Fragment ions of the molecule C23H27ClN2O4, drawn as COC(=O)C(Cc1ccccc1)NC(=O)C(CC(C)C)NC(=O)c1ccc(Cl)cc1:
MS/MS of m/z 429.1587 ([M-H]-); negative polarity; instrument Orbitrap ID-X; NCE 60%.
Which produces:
41.9979:100[CNO-] 52.0186:18[C3H2N-] 72.0083:3 82.0654:3[C5H8N-] 91.0544:3[C7H7-] 98.9954:3 102.0338:3[C7H4N-] 111.0000:4[C6H4Cl-] 116.0496:26[C8H6N-] 118.0653:28[C8H8N-] 150.0105:3[C8H5ClN-] 154.0052:37[C7H5ClNO-] 164.9972:3 178.0048:3[C9H5ClNO-] 222.0673:3[C12H13ClNO-] 250.0623:3[C13H13ClNO2-]
